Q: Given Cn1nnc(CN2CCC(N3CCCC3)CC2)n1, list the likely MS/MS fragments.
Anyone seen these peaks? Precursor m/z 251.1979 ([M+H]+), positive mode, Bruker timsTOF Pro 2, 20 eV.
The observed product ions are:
MZ|RA
84.081|6
96.081|11
110.098|11
126.078|7
152.119|10
167.155|15
180.125|77
251.198|100
Collision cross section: 153.3
